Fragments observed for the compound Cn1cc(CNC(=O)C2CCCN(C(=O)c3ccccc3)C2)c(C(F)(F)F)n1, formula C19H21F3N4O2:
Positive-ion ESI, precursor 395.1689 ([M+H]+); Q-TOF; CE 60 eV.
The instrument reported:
+++ (30-100%)	77.039 [C6H5+] 105.034 163.049 [C6H6F3N2+]
++ (5-30%)	141.047
CCS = 188.6
